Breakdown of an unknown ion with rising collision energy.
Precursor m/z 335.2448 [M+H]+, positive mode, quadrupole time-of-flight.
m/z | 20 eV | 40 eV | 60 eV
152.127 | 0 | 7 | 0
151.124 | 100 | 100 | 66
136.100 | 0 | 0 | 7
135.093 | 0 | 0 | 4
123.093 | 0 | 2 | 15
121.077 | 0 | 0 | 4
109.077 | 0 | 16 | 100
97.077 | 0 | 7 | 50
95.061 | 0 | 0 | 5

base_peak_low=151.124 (C9H15N2+); base_peak_high=109.077 (C6H9N2+)
{"formula": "C18H30N4O2", "smiles": "Cn1cc(CN2CCN(C(=O)C3CCCO3)CC2)c(C(C)(C)C)n1", "name": "1-[(3-tert-butyl-1-methyl-1H-pyrazol-4-yl)methyl]-4-(oxolane-2-carbonyl)piperazine"}
